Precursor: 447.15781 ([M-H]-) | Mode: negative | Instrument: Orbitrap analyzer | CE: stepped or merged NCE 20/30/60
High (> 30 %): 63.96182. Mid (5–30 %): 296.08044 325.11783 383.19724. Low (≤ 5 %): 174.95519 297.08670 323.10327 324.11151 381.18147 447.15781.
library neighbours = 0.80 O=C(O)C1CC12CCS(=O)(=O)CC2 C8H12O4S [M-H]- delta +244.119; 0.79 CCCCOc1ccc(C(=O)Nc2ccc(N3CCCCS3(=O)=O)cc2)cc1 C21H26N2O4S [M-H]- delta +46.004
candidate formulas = C14H26F6N2O7 (+1.5 ppm), C22H28N2O6S (-3.8 ppm), C23H26F2N2O3S (+4.2 ppm); 117 CHNOPSFCl formulas within 5 ppm
formula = C22H28N2O6S
fragments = 383.19724 C22H27N2O4-; 381.18147 C22H25N2O4-; 325.11783 C18H17N2O4-; 324.11151 C18H16N2O4-; 63.96182 O2S-
smiles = C1CCN(c2ccc(NC(=O)c3cc(OCC)c(OCC)c(OCC)c3)cc2)S1(=O)=O
